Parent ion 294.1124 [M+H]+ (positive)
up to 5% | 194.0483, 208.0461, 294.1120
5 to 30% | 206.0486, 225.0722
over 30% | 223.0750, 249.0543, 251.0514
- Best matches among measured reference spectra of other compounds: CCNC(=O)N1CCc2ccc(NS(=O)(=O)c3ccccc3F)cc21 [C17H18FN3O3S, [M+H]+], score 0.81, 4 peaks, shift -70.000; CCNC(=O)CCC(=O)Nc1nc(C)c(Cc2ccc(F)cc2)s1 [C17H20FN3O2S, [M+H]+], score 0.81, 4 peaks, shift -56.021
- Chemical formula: C13H16ClN5O
- Which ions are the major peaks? 249.0543 C11H10ClN4O+; 223.0750 C10H12ClN4+; 206.0486 C10H9ClN3+
- NEUTRAL_LOSSES: C2H7N (dimethylamine or ethylamine) to 249.0543
- What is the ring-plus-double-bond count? 8
- Functional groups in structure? urea; benzene ring; aryl chloride
- Putative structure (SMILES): CCNC(=O)NCCc1nc(-c2ccc(Cl)cc2)n[nH]1
- Molecule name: 1-{2-[3-(4-chlorophenyl)-1H-1,2,4-triazol-5-yl]ethyl}-3-ethylurea
- Instrument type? Bruker timsTOF Pro 2
- Collision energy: 20 eV
- Collision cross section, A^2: 169.5
